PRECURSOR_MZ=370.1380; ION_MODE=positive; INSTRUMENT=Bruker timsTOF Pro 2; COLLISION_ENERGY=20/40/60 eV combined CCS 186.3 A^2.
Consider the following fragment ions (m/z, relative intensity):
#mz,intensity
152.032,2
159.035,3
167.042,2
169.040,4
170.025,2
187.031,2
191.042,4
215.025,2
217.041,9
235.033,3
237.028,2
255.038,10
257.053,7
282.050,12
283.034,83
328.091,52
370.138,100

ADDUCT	[M+H]+
FRAGMENTS	328.091 C14H13F3N3O3+; 283.034 C12H6F3N2O3+; 282.050 C12H7F3N3O2+
NEUTRAL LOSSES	C3H6 (propene) to 328.091
FORMULA	C17H18F3N3O3
GROUPS	carboxylic acid, amide, benzene ring, pyrazole, trifluoromethyl
SMILES	CCN(C(=O)c1ccc(-n2ncc(C(=O)O)c2C(F)(F)F)cc1)C(C)C
